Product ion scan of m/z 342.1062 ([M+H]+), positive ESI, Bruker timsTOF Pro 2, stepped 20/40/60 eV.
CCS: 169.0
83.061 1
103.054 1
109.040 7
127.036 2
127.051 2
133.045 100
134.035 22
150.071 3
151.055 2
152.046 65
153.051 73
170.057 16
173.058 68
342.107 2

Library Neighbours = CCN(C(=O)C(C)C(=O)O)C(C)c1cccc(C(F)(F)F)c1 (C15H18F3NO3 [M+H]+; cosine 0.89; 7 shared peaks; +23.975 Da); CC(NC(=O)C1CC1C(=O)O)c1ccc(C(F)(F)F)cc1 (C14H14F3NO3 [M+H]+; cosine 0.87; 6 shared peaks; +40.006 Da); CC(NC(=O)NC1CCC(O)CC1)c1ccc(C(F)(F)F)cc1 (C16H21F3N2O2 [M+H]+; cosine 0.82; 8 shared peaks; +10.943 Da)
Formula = C15H14F3N3O3
Precursor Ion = C15H15F3N3O3+
Name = 1-methyl-5-({1-[2-(trifluoromethyl)phenyl]ethyl}carbamoyl)-1H-pyrazole-4-carboxylic acid
Smiles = CC(NC(=O)c1c(C(=O)O)cnn1C)c1ccccc1C(F)(F)F
